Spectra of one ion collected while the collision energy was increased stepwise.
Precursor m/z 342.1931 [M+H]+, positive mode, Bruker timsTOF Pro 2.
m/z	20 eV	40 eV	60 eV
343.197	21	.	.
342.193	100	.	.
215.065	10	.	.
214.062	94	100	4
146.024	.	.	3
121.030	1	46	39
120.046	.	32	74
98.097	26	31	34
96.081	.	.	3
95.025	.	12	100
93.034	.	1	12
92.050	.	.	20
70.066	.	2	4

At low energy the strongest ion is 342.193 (C18H24N5O2+), but at high energy 95.025 (C4H3N2O+) outgrows it.
{"fragments": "214.062 C11H8N3O2+, 120.046 C7H6NO+, 98.097 C6H12N+, 95.025 C4H3N2O+, 93.034 C6H5O+, 92.050 C6H6N+", "formula": "C18H23N5O2", "smiles": "C1CCC(N(C)C(=O)c2ccc(NC(=O)c3cc[nH]n3)cc2)CN1C", "name": "N-{4-[methyl(1-methylpiperidin-3-yl)carbamoyl]phenyl}-1H-pyrazole-3-carboxamide"}
